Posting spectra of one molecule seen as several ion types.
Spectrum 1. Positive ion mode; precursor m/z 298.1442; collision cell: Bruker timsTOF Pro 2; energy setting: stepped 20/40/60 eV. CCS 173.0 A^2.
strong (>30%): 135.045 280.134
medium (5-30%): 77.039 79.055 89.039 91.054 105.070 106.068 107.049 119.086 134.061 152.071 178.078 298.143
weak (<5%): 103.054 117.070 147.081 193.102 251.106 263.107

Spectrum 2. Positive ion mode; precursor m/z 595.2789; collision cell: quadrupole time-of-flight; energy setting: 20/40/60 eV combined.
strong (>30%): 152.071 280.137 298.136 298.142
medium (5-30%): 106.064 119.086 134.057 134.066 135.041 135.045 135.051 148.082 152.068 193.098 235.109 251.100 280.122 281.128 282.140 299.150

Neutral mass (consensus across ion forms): 297.1369 from 298.1442 as [M+H]+; 297.1358 from 595.2789 as [2M+H]+
Question: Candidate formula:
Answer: C18H19NO3
Question: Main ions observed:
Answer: from the [M+H]+ precursor, 280.134 C18H18NO2+, 135.045 C8H7O2+, 119.086 C9H11+, 105.070 C8H9+, 77.039 C6H5+
Question: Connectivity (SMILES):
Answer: Cc1cccc(CCC(=O)NCc2cccc(C(=O)O)c2)c1
